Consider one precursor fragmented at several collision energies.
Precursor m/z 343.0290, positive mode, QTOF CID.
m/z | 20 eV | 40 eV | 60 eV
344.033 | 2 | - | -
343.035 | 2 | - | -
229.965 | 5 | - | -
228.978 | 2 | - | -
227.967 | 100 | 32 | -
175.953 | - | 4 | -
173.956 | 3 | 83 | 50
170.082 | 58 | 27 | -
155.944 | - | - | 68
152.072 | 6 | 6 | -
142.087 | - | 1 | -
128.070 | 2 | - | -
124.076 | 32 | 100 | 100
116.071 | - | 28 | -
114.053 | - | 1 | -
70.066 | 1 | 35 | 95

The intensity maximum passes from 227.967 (C8H7BrNO2+) at low energy to 124.076 (C7H10NO+) at high energy.
adduct	[M+H]+
fragments	227.967 C8H7BrNO2+; 173.956 C5H5BrNO+; 170.082 C8H12NO3+; 155.944 C5H3BrN+; 124.076 C7H10NO+; 116.071 C5H10NO2+; 70.066 C4H8N+
formula	C13H15BrN2O4
smiles	O=c1ccc(Br)cn1CCC(=O)N1CCCC1C(=O)O
